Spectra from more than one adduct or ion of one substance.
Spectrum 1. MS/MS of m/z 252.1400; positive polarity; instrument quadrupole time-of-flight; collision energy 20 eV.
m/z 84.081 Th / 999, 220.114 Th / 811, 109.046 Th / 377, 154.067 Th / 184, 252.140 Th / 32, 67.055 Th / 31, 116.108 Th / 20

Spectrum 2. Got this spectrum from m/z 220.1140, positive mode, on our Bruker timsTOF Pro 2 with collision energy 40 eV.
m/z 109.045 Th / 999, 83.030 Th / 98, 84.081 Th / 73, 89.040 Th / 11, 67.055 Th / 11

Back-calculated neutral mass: 251.1327 from 252.1400 as [M+H]+, 251.1329 from 220.1140 as [M+H-CH3OH]+.
Formula: C14H18FNO2
Fragments: from the [M+H-CH3OH]+ precursor, 109.045 C7H6F+, 84.081 C5H10N+
Smiles: COCC1CCC1NC(=O)Cc1cccc(F)c1
